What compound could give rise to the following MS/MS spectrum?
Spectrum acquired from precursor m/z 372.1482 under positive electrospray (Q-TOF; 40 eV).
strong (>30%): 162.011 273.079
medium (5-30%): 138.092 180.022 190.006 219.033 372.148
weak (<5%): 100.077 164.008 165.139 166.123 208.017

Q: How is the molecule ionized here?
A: [M+H]+
Q: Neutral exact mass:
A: 371.1401
Q: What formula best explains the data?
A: C20H22ClN3O2
Q: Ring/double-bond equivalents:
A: 11
Q: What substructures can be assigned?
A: amide; lactam; benzene ring; pyridine; piperidine; aryl chloride
Q: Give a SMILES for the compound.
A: O=C(c1ccc2ccc(Cl)cc2n1)N1CCC(N2CCCCC2=O)CC1
Q: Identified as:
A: 1'-(7-chloroquinoline-2-carbonyl)-[1,4'-bipiperidin]-2-one
